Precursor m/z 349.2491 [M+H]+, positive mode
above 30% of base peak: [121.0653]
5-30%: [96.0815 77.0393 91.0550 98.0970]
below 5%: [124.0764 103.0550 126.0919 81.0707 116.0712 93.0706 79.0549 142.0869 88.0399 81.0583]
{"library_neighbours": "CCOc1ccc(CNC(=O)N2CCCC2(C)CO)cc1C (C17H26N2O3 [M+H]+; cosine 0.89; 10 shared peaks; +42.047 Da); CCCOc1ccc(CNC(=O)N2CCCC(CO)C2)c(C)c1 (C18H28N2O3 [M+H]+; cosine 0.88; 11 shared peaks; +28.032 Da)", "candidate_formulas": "C20H32N2O3 (+1.5 ppm), C19H37ClO3 (-3.7 ppm), C14H33N6O2P (+4.5 ppm), C20H35ClF2 (+6.6 ppm); 16 CHNOPSFCl formulas within 10 ppm", "formula": "C20H32N2O3", "groups": "urea; benzene ring; piperidine", "smiles": "CCCOc1ccc(CNC(=O)N2CCCC(COCC)C2)c(C)c1", "instrument": "Bruker timsTOF Pro 2", "collision_energy": "60 eV", "ccs": "189.7"}
